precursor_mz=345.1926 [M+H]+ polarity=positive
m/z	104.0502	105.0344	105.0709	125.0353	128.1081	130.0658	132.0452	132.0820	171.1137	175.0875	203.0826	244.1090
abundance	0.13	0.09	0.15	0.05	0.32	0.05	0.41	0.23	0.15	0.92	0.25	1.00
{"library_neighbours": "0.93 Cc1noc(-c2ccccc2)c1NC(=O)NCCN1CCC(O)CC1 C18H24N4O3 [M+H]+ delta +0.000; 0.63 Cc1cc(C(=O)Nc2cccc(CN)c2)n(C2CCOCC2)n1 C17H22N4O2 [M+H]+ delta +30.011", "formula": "C18H24N4O3", "fragments": "244.1090 C13H14N3O2+, 203.0826 C11H11N2O2+, 175.0875 C10H11N2O+, 171.1137 C8H15N2O2+, 132.0820 C9H10N+, 130.0658 C9H8N+, 128.1081 C7H14NO+, 125.0353 C5H5N2O2+", "rdbe": "9", "groups": "tertiary amine, urea, benzene ring, morpholine", "smiles": "Cc1noc(-c2ccccc2)c1NC(=O)NCCN1CCOC(C)C1", "instrument": "Bruker timsTOF Pro 2", "collision_energy": "40 eV", "ccs": "183.1"}
